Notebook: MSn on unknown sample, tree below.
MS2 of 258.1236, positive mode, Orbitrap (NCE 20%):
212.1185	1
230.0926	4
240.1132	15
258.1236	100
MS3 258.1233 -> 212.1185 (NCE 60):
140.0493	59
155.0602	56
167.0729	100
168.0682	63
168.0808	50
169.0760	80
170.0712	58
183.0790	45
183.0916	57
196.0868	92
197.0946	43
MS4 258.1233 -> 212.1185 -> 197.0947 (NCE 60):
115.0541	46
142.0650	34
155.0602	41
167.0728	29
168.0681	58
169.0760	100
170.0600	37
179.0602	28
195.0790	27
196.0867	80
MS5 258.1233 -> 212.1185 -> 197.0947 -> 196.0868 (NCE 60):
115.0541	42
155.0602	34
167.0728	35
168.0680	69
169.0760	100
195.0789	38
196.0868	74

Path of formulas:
C14H16N3O2+ -(CH2O2)-> C13H14N3+ -(CH3)-> C12H11N3+ -(H)-> C12H10N3+
Question: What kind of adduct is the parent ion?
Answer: [M+H]+
Question: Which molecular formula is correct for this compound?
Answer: C14H15N3O2
Question: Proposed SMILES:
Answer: Cn1nc(C2CC2)c2c(C(=O)O)cc(C3CC3)nc21
